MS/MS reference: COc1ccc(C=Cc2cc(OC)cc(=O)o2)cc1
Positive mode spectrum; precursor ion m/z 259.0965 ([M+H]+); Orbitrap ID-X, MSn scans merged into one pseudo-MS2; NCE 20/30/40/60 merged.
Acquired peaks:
m_z <- c(90.0464, 128.0621, 133.0648, 161.0598, 171.0806, 199.0755, 231.1021, 259.0972)
I <- c(36, 35, 47, 100, 47, 42, 37, 75)
assignment <- c("C7H6+", NA, "C9H9O+", NA, "C12H11O+", "C13H11O2+", "C14H15O3+", "C15H15O4+")
